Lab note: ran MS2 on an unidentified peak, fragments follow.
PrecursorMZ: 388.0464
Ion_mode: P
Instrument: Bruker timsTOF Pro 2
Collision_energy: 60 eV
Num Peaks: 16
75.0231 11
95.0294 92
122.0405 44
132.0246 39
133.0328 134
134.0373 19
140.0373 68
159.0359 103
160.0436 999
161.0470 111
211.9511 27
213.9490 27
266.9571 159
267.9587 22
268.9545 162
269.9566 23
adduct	[M+H]+
formula	C18H15BrFN3O
smiles	Cc1ccc(NC(=O)c2nn(-c3ccccc3F)cc2Br)c(C)c1
